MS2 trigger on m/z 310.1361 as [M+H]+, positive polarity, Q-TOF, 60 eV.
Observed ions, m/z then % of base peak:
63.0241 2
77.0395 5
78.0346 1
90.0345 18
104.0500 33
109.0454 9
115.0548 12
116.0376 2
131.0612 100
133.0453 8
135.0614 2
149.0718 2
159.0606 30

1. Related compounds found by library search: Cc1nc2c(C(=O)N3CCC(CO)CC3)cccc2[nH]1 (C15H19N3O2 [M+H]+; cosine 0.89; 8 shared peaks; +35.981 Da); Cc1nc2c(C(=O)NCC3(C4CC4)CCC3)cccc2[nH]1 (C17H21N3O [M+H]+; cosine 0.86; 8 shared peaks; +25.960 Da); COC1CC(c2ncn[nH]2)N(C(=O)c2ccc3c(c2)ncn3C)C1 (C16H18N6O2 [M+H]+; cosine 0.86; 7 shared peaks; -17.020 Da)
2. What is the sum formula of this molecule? C18H16FN3O
3. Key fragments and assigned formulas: 133.0453 C9H6F+; 115.0548 C9H7+; 109.0454 C7H6F+
4. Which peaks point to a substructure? 109.0454 = fluorobenzyl
5. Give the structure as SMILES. Cc1nc2c(C(=O)NC3CC3c3ccc(F)cc3)cccc2[nH]1
